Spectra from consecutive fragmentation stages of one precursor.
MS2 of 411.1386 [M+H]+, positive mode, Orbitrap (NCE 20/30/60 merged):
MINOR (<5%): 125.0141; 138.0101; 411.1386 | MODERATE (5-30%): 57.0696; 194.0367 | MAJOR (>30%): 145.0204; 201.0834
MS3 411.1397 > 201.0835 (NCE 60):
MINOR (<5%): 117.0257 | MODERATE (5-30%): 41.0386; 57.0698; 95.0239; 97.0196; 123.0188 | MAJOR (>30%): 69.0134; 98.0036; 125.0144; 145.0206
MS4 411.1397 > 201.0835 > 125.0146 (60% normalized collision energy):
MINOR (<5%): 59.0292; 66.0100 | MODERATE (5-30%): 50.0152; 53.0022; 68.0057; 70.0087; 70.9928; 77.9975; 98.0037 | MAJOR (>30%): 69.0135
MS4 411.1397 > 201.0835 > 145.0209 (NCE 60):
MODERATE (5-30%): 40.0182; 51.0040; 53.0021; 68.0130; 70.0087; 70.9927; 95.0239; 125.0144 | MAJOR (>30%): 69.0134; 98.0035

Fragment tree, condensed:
C19H22ClF2N4O2+ -(C10H11ClN2O)-> C9H11F2N2O+ -(C4H9F)-> C5H2FN2O+
C19H22ClF2N4O2+ -(C10H11ClN2O)-> C9H11F2N2O+ -(C4H8)-> C5H3F2N2O+
Formula: C19H21ClF2N4O2
Smiles: CC(C)Cn1ncc(C(=O)NC2CCN(c3ccc(Cl)cc3)C2=O)c1C(F)F
Name: N-[1-(4-chlorophenyl)-2-oxopyrrolidin-3-yl]-5-(difluoromethyl)-1-(2-methylpropyl)-1H-pyrazole-4-carboxamide
